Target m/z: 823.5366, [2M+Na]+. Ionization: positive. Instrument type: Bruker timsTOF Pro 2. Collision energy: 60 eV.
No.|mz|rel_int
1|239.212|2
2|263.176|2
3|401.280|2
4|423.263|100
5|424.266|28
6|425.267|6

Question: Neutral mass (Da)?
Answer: 400.2726
Question: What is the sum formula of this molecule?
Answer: C24H36N2O3
Question: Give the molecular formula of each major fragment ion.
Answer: 423.263 C24H36N2NaO3+
Question: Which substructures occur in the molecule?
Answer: amide; methoxy; benzene ring
Question: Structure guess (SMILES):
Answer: COc1ccc(CCC(=O)N2CCCN(C(=O)CCC3CCCCC3)CC2)cc1
